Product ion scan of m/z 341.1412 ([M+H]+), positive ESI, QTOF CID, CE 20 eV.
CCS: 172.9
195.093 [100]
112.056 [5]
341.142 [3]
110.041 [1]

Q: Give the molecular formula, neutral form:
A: C18H17FN4O2
Q: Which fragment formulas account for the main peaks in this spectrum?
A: 195.093 C10H12FN2O+, 112.056 C6H7FN+
Q: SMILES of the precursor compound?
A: n1oc(C2COCCN2Cc2cncc(F)c2)nc1-c1ccccc1
